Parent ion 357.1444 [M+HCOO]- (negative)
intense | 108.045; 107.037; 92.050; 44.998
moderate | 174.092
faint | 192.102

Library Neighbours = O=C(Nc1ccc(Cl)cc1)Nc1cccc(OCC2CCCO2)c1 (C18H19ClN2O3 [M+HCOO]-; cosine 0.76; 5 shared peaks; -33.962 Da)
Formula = C18H20N2O3
Smiles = O=C(Nc1ccccc1)Nc1ccccc1OCC1CCCO1
Name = N-phenyl-N'-[2-(tetrahydro-2-furanylmethoxy)phenyl]urea
Instrument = Orbitrap ID-X
Collision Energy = NCE 60%
